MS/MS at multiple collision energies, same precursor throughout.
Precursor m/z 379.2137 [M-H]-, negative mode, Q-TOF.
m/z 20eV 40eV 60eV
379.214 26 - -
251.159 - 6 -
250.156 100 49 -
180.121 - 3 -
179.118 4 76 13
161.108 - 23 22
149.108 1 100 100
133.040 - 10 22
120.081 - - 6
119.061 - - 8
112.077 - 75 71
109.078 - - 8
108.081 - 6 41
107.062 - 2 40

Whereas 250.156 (C13H20N3O2-) is the most intense fragment under gentle conditions, 149.108 (C9H13N2-) prevails under harsh ones.
formula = C22H28N4O2
smiles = CCN(Cc1ccc2[nH]ccc2c1)C(=O)C1CCOC1c1cnn(C(C)C)c1
name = (2S,3S)-N-ethyl-N-[(1H-indol-5-yl)methyl]-2-[1-(propan-2-yl)-1H-pyrazol-4-yl]oxolane-3-carboxamide
